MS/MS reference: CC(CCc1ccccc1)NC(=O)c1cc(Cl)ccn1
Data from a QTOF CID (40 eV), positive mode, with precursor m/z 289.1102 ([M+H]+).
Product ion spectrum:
strong (>30%): 91.055 111.996
medium (5-30%): 139.990
weak (<5%): 157.017 139.007
Collision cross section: 161.2
